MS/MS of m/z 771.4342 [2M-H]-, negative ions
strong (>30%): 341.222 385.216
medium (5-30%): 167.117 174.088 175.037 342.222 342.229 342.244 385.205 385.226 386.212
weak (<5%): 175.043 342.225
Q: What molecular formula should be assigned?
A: C22H30N2O4
Q: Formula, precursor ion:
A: C44H59N4O8-
Q: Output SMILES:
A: CC1CCCN(C(=O)C2CCN(C(=O)CC(C(=O)O)c3ccccc3)CC2)C1
Q: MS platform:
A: Bruker timsTOF Pro 2
Q: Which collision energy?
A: 40 eV
Q: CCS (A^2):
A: 280.6
